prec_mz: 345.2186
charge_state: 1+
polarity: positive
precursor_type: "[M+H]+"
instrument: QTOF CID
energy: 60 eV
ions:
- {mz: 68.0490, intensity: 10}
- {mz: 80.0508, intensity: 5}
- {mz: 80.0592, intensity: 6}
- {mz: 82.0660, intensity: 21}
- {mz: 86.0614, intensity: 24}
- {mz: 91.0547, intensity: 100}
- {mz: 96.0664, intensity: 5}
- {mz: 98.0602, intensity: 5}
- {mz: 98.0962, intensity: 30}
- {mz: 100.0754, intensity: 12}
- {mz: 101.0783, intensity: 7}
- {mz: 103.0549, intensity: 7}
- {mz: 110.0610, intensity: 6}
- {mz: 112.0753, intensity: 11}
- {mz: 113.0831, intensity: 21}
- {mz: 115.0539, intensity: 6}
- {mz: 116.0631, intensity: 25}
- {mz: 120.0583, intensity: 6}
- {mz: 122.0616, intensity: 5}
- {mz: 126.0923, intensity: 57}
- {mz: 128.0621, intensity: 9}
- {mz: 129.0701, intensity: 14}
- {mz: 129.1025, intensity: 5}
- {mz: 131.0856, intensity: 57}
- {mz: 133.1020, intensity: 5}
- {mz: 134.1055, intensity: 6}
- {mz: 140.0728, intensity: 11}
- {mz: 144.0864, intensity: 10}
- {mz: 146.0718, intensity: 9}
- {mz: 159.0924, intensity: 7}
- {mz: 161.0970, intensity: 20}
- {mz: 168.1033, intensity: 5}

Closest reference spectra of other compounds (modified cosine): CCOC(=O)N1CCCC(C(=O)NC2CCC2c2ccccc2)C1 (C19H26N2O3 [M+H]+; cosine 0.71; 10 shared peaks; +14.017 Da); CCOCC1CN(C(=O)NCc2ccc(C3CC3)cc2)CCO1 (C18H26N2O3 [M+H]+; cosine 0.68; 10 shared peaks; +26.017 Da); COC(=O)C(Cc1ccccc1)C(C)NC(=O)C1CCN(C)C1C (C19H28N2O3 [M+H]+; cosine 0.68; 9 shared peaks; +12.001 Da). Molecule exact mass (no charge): 344.2100. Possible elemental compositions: C19H33ClO3 (-1.4 ppm), C20H28N2O3 (+3.9 ppm), C16H32F3O2P (+6.2 ppm); 27 CHNOPSFCl formulas within 10 ppm. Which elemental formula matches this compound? C20H28N2O3. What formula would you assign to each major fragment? 131.0856 C10H11+, 126.0923 C7H12NO+, 116.0631 C9H8+, 98.0962 C6H12N+, 91.0547 C7H7+. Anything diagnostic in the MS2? 100.0754 = methylene-morpholinium, 91.0547 = benzyl/tropylium. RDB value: 8. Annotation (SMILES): O=C(COc1ccc2c(c1)CCCC2)N1CCC(N2CCOCC2)C1.
